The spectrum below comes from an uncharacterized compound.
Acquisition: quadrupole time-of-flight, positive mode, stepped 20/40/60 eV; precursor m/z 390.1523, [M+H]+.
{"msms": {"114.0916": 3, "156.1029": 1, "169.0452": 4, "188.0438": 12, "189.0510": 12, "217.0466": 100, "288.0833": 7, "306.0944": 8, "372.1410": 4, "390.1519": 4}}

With [M+H]+ as the ion type, we get M = 390.1523 - 1.0073 = 389.1450.
formula_candidates=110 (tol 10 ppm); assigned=C21H21F2NO4; error=+3.0 ppm; rdbe=11
Diagnostic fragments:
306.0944 C16H14F2NO3+, loss of C5H8O
288.0833 C16H12F2NO2+, loss of C5H10O2
217.0466 C13H7F2O+, loss of C8H15NO3
189.0510 C12H7F2+, loss of C9H15NO4
188.0438 C12H6F2+, loss of C9H16NO4
Substructures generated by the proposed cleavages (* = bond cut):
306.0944 *N(CCC(=O)O)C(=O)c1ccc(-c2ccc(F)cc2)cc1F
288.0833 *C(=O)CCN(*)C(=O)c1ccc(-c2ccc(F)cc2)cc1F
217.0466 *C(=O)c1ccc(-c2ccc(F)cc2)cc1F
189.0510 *c1ccc(-c2ccc(F)cc2)cc1F
Match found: C21H21F2NO4 / c1(F)cc(-c2ccc(F)cc2)ccc1C(=O)N(CCC(=O)O)C1CCOCC1
